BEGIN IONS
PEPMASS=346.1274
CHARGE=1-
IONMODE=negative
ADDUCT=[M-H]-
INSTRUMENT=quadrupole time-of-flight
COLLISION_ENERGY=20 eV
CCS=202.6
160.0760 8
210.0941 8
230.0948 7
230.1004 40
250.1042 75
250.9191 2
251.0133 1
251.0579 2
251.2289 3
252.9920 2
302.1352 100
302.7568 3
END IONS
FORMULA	C16H20F3NO4
RDBE	6
SMILES	COc1cccc(C(C(=O)O)N2CCC(OC)(C(F)(F)F)CC2)c1
